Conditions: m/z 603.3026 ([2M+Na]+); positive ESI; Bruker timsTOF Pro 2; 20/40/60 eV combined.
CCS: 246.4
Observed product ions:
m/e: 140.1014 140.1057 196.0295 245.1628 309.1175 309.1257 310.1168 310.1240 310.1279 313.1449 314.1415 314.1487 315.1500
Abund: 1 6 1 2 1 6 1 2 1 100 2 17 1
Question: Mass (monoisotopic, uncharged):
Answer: 290.1554
Question: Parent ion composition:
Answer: C24H40F4N8NaO4+
Question: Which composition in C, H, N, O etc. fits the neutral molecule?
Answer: C12H20F2N4O2
Question: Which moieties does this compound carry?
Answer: alcohol; urea; pyrazole
Question: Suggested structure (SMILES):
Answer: CC(C)(C)C(CO)NC(=O)Nc1ccn(CC(F)F)n1
Question: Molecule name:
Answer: 1-[1-(2,2-difluoroethyl)-1H-pyrazol-3-yl]-3-[(2S)-1-hydroxy-3,3-dimethylbutan-2-yl]urea
